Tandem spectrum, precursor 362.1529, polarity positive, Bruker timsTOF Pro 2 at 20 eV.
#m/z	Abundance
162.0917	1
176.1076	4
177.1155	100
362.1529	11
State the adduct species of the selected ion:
[M+H]+
Neutral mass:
361.1460
Which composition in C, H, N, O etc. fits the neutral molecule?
C18H23N3O3S
Which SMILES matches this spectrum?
COc1ccc(C)c2c1N(S(=O)(=O)c1cn3c(n1)CCCC3)CCC2
